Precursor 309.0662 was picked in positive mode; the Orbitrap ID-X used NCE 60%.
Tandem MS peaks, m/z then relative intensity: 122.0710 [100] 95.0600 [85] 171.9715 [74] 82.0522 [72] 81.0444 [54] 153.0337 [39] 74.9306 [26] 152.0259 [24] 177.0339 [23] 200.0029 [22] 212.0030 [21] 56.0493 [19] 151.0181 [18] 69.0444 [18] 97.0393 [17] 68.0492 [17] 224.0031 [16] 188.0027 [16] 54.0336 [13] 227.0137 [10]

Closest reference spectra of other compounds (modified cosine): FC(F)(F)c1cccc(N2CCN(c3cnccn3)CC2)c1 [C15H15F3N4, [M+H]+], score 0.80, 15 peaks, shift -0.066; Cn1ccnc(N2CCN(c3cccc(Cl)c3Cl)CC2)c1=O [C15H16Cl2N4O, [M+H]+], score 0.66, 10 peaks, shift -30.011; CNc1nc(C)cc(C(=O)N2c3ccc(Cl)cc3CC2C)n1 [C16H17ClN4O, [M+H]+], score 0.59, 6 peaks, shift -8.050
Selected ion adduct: [M+H]+
Exact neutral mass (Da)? 308.0596
Candidate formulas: C8H19F2N2O2PS2 (-1.4 ppm), C15H11F3N2S (-1.9 ppm), C14H14Cl2N4 (-2.0 ppm), C11H20Cl2F2OS (+3.0 ppm); 41 CHNOPSFCl formulas within 5 ppm
Formula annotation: C14H14Cl2N4
Exercise: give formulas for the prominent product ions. 171.9715 C7H4Cl2N+, 122.0710 C6H8N3+, 82.0522 C4H6N2+
Count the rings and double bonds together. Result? 9
Anyone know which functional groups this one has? aniline nitrogen, benzene ring, piperazine, aryl chloride
SMILES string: Clc1ccc(N2CCN(c3cnccn3)CC2)cc1Cl
